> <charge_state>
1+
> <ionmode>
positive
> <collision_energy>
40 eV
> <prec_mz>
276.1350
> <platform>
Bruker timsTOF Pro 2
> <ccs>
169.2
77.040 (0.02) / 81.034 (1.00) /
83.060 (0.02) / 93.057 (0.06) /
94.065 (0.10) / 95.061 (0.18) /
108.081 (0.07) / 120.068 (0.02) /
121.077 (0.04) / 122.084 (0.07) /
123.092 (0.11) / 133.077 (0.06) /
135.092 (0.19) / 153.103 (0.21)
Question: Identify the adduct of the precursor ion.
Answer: [M+H]+
Question: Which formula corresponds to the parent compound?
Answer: C14H17N3O3
Question: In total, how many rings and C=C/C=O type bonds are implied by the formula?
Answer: 8
Question: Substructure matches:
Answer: amide; furan; pyrazole
Question: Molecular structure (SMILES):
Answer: Cn1cc(C2OCCC2C(=O)NCc2ccoc2)cn1
